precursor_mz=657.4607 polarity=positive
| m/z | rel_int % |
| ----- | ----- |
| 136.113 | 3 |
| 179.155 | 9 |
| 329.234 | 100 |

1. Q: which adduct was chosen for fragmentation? [2M+H]+
2. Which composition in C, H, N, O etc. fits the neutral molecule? C19H28N4O
3. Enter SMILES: [nH]1nc(C2(C)CC2)cc1C(=O)N1CC23CCCCC2(CN(C)C3)C1
4. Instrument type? Bruker timsTOF Pro 2
5. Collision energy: stepped 20/40/60 eV
6. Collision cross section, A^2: 257.2
